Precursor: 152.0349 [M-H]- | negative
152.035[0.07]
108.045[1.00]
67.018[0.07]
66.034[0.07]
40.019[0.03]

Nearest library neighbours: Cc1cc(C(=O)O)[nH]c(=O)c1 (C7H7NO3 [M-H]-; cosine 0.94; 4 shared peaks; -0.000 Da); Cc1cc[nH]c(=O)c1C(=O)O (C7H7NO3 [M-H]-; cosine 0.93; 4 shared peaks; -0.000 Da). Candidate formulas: C5H9F2NS (-1.3 ppm), C7H7NO3 (-2.7 ppm). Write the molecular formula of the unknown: C7H7NO3. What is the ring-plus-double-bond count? 5. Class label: Benzenoids > Benzene and substituted derivatives > Benzoic acids and derivatives. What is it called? 4-Aminosalicylic acid. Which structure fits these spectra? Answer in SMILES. OC(=O)c1ccc(N)cc1O. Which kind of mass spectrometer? Orbitrap ID-X. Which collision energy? 30% (normalized).
